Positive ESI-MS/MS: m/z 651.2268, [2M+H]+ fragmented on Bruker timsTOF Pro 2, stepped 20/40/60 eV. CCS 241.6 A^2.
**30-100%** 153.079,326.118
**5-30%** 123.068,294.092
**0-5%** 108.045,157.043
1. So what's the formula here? C14H19N3O4S
2. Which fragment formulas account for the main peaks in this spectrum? 157.043 C6H9N2OS+
3. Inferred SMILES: COCOc1ccc(NS(=O)(=O)c2cn(C(C)C)cn2)cc1
4. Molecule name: N-[4-(methoxymethoxy)phenyl]-1-(propan-2-yl)-1H-imidazole-4-sulfonamide
